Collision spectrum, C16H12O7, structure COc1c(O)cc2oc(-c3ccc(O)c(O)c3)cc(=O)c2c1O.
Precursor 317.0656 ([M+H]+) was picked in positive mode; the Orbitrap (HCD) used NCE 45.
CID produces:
Strong | 302.0422 [C15H10O7+]
Medium | 168.0055, 186.0161
Weak | 137.0234, 317.0658 [C16H13O7+]
